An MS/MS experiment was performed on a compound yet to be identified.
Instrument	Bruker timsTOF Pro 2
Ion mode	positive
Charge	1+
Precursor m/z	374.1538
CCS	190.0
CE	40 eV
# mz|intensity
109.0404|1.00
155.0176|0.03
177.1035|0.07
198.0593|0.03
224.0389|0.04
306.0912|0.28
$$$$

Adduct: [M+H]+
Formula: C19H23N3O3S
Smiles: Cc1c(C(=O)N2CCS(=O)(=O)c3ccccc3C2)cnn1C1CCCC1
